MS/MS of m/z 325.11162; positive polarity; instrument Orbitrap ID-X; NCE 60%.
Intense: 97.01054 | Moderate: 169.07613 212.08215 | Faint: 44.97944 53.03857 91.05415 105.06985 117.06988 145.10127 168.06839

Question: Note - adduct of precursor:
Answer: [M+H]+
Question: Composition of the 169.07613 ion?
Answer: C11H9N2+
Question: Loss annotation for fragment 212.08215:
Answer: C5H7NS
Question: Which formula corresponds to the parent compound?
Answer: C17H16N4OS
Question: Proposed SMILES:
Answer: c1(-c2cccnc2)ncccc1CNC(=O)NCc1cccs1
